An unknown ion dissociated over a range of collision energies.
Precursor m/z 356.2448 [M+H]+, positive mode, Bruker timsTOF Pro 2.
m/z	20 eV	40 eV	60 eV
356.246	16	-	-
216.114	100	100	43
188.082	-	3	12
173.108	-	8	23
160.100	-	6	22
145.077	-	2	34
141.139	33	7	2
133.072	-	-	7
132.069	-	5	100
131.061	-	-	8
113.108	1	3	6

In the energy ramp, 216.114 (C12H14N3O+) starts as the base peak and 132.069 (C8H8N2+) ends as it.
FRAGMENTS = 216.114 C12H14N3O+; 188.082 C10H10N3O+; 173.108 C11H13N2+; 160.100 C10H12N2+; 145.077 C9H9N2+; 141.139 C8H17N2+; 132.069 C8H8N2+
FORMULA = C20H29N5O
SMILES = n1c(CCNC(=O)N2CCC(N3CCCC3)C2)n(CC)c2ccccc12
